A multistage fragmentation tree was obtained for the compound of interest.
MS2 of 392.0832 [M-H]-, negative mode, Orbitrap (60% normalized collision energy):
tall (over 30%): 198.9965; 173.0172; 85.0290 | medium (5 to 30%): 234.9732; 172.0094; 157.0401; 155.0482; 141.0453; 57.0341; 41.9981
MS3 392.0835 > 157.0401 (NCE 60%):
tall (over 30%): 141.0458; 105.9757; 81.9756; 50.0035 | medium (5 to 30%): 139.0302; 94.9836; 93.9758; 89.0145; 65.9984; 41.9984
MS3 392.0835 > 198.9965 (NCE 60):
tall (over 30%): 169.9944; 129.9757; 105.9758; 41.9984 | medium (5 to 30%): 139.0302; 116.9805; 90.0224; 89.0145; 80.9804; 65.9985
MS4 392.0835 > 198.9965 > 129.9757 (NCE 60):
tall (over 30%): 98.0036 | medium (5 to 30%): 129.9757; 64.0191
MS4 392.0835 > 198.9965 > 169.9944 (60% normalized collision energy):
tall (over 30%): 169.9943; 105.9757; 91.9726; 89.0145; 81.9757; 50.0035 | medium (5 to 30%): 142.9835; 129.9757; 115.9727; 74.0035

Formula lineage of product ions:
C18H19ClN3O3S- -(C9H14ClNO2S)-> C9H5N2O-
C18H19ClN3O3S- -(C8H16ClNO2)-> C10H3N2OS- -(CHO)-> C9H2N2S-
Formula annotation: C18H20ClN3O3S. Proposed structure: CC1CN(C(=O)Nc2cccnc2-c2ccc(Cl)s2)CC2(CCOC2)O1.
